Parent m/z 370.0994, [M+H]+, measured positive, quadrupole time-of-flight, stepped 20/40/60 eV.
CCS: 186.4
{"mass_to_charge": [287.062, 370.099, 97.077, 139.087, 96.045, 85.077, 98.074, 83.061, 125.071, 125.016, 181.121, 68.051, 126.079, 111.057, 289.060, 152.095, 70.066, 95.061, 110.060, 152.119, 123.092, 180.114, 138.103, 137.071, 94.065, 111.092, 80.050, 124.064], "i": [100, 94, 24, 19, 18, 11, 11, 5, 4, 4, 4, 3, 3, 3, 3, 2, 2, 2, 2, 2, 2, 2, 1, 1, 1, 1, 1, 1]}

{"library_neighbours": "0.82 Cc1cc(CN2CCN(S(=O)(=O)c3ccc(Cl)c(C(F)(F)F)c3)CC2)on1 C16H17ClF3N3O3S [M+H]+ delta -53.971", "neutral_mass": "369.0914", "candidate_formulas": "C16H20ClN3O3S (+2.0 ppm), C13H18ClF6NO2 (-2.4 ppm), C15H22Cl2FNO4 (+3.1 ppm), C19H16ClF4N (+3.7 ppm); 129 CHNOPSFCl formulas within 10 ppm", "formula": "C16H20ClN3O3S", "diagnostic_ions": "125.016 = chlorobenzyl", "smiles": "Cc1cc(CN2CCN(S(=O)(=O)c3cc(Cl)ccc3C)CC2)on1"}
